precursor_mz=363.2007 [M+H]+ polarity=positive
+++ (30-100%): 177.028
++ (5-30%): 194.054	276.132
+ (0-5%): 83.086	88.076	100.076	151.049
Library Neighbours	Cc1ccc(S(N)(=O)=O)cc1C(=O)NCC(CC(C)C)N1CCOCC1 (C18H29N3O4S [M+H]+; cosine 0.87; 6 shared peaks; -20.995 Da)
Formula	C16H25F3N4O2
Neutral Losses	C4H9NO (morpholine) to 276.132
Smiles	CC(C)CC(CNC(=O)c1cnn(CC(F)(F)F)c1)N1CCOCC1
Instrument	Bruker timsTOF Pro 2
Collision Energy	40 eV
Ccs	187.5
